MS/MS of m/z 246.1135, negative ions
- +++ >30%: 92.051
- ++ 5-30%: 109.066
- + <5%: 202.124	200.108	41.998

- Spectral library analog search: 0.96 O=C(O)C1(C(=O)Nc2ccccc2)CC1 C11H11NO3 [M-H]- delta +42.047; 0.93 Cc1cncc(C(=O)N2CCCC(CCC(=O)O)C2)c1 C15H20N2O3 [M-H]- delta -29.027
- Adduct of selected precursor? [M-H]-
- What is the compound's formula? C14H17NO3
- Detected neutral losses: CO2 (carbon dioxide) to 202.124; CH2O2 (formic acid (or H2O + CO)) to 200.108
- rdbe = 7
- Does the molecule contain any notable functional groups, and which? carboxylic acid, amide, benzene ring
- Canonical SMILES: O=C(O)C1CCCCC1C(=O)Nc1ccccc1
- Instrument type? Orbitrap ID-X
- CE: 60% (normalized)
